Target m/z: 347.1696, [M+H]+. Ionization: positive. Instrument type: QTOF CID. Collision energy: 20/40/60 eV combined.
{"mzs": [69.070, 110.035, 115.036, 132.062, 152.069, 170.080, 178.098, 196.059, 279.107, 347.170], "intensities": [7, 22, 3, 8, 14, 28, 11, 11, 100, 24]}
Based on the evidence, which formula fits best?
C15H21F3N4O2
Compound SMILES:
CC(C1CC1)n1cc(NC(=O)N2CCC(O)(C(F)(F)F)CC2)cn1
